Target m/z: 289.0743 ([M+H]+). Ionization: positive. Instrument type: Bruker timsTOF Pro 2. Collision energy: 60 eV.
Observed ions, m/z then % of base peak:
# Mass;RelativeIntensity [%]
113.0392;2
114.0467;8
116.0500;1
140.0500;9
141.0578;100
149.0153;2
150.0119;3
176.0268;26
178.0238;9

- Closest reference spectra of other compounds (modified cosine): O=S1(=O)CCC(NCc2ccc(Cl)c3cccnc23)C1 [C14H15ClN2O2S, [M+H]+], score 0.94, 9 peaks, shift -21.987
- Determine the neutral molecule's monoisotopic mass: 288.0666
- From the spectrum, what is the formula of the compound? C15H13ClN2O2
- Major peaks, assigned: 176.0268 C10H7ClN+, 141.0578 C10H7N+, 140.0500 C10H6N+
- Give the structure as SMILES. CC1CC(=O)N(Cc2ccc(Cl)c3cccnc23)C1=O
